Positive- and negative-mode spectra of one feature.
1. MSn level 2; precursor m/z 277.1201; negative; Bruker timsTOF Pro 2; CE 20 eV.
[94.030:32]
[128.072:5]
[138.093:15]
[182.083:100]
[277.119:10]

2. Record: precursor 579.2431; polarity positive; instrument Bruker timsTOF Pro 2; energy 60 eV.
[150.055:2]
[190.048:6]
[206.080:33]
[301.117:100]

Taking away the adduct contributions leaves 278.1274 from 277.1201 as [M-H]-; 278.1269 from 579.2431 as [2M+Na]+.
formula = C14H18N2O4
fragments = from the [2M+Na]+ precursor, 301.117 C14H18N2NaO4+, 206.080 C9H13NNaO3+, 190.048 C8H9NNaO3+
smiles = O=C(O)C1CCCN(C(=O)CCn2ccccc2=O)C1
